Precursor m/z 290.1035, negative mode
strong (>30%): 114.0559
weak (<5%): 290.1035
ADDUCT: [M-H]-
NEUTRAL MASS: 291.1107
CANDIDATE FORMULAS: C15H17NO5 (+0.4 ppm), C6H19F2N7S2 (-1.3 ppm), C16H21NS2 (-2.6 ppm), C10H20F3NO3S (-2.8 ppm), C10H18ClN5O3 (+3.3 ppm); 15 CHNOPSFCl formulas within 5 ppm
FORMULA: C15H17NO5
GROUPS: carboxylic acid; amide; benzene ring; pyrrolidine
SMILES: O=C(O)C1CCCN1C(=O)Cc1ccc2c(c1)OCCO2
INSTRUMENT: Orbitrap ID-X, MSn scans merged into one pseudo-MS2
COLLISION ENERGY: stepped or merged NCE 20/30/40/60
